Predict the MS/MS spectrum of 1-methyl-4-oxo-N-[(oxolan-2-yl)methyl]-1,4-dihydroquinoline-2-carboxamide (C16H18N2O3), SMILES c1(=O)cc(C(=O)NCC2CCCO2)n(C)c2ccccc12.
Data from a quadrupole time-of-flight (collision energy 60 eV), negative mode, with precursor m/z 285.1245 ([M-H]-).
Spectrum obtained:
strong (>30%): 102.0349 115.0428 [C8H5N-] 128.0506 [C9H6N-] 157.0534 [C10H7NO-] 158.0614 [C10H8NO-]
medium (5-30%): 65.9979 [C3NO-] 77.0403 130.0664 [C9H8N-] 144.0454 [C9H6NO-]
weak (<5%): 81.0225 [C4H3NO-] 103.0555 114.0346 [C8H4N-] 131.0373 131.0498 143.0373 [C9H5NO-]
Collision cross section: 171.3
